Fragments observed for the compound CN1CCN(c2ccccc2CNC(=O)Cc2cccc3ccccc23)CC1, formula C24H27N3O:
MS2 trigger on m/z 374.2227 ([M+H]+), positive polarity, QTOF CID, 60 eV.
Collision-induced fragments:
#质荷比	相对强度	归属
70.065	447	C4H8N+
91.054	496	C7H7+
117.058	224	C8H7N+
118.065	1000	C8H8N+
120.081	261	C8H10N+
130.066	401	C9H8N+
131.073	649	C9H9N+
141.070	741	C11H9+
146.097	743	C10H12N+
159.092	138	C10H11N2+
173.108	147	C11H13N2+
174.116	506	C11H14N2+
